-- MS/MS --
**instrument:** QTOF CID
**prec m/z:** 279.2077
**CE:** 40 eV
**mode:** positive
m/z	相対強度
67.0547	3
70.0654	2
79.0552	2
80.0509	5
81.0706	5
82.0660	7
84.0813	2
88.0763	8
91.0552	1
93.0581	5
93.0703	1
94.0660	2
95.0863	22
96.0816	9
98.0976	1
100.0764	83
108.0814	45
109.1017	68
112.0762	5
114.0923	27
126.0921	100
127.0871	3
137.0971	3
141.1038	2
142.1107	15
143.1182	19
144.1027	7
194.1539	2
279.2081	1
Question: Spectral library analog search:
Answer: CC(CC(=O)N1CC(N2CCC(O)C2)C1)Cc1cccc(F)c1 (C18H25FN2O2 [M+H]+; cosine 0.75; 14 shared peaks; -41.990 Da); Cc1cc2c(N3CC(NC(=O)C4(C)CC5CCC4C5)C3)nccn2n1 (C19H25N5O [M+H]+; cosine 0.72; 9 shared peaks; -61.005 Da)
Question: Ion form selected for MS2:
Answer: [M+H]+
Question: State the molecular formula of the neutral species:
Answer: C16H26N2O2
Question: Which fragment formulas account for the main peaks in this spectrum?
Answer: 126.0921 C7H12NO+; 109.1017 C8H13+; 100.0764 C5H10NO+
Question: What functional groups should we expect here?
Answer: amide; alcohol; tertiary amine; pyrrolidine
Question: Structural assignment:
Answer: O=C(CC1CC2CCC1C2)N1CC(N2CCC(O)C2)C1
